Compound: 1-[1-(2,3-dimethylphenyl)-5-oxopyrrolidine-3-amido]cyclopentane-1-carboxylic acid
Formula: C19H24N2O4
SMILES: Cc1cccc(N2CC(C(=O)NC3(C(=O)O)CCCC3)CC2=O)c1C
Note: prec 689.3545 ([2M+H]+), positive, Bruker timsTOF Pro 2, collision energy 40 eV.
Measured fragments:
134.0968:10[C9H12N+] 212.0930:3[C10H14NO4+] 299.1766:8[C18H23N2O2+] 327.1709:4[C19H23N2O3+] 345.1817:100[C19H25N2O4+]
